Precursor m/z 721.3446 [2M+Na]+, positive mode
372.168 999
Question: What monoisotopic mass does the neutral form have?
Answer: 349.1790
Question: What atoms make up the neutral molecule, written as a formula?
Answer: C21H23N3O2
Question: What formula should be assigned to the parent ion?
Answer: C42H46N6NaO4+
Question: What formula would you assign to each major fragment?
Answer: 372.168 C21H23N3NaO2+
Question: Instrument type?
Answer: Bruker timsTOF Pro 2
Question: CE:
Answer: 40 eV
Question: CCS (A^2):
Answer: 260.1
